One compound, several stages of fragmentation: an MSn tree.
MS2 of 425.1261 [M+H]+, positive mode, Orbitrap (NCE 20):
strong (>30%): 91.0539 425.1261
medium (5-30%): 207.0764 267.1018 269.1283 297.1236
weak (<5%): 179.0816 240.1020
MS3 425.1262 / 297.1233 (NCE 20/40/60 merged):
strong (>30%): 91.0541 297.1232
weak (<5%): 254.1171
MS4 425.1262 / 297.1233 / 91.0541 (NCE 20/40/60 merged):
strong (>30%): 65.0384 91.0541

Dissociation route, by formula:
C23H22ClN2O4+, minus C6H5ClO gives C17H17N2O3+, minus C10H10N2O3 gives C7H7+
{"formula": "C23H21ClN2O4", "smiles": "COc1cccc(C=NNC(=O)COc2ccc(Cl)cc2)c1OCc1ccccc1"}
